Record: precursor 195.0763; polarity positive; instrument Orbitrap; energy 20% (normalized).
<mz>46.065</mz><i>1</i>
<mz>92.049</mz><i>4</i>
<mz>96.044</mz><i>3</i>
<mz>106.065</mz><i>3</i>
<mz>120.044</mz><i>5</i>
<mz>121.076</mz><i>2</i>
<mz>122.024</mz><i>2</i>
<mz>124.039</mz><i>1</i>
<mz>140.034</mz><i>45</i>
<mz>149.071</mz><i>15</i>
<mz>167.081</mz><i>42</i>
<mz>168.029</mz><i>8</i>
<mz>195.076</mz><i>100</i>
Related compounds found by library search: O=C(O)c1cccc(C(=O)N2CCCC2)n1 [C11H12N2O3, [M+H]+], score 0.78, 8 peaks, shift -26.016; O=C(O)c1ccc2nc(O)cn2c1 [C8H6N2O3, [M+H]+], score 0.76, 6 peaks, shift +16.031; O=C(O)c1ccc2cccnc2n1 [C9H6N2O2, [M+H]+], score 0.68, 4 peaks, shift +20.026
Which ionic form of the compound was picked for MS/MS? [M+H]+
Formula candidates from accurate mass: C7H12F2N2S (+0.5 ppm), C9H10N2O3 (-0.6 ppm)
Which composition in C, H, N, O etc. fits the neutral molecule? C9H10N2O3
Q: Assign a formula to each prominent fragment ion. 167.081 C8H11N2O2+; 149.071 C8H9N2O+; 120.044 C7H6NO+; 92.049 C6H6N+
Characteristic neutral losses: CO (carbon monoxide) to 167.081; CH2O2 (formic acid (or H2O + CO)) to 149.071
Predicted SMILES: CN(C)C(=O)c1cccc(C(=O)O)n1
Known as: 6-(dimethylcarbamoyl)pyridine-2-carboxylic acid
